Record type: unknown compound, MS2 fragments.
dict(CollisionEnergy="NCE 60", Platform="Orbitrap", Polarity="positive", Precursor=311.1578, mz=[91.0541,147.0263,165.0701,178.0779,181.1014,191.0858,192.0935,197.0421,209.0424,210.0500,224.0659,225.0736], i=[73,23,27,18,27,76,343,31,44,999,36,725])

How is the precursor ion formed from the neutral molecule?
[M+H]+
What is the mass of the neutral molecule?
310.1504
What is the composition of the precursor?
C19H23N2S+
Fragment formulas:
225.0736 C15H13S+, 210.0500 C14H10S+, 192.0935 C15H12+, 191.0858 C15H11+, 91.0541 C7H7+
Identify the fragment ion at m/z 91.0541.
C7H7+
Loss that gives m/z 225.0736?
C4H10N2
Are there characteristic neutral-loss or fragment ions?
91.0541 = benzyl/tropylium
Write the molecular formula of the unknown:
C19H22N2S
Rings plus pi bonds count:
10
Contained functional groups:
secondary amine; tertiary amine; benzene ring; piperazine
Can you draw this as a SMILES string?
Cc1cccc2c1Sc1ccccc1CC2N1CCNCC1
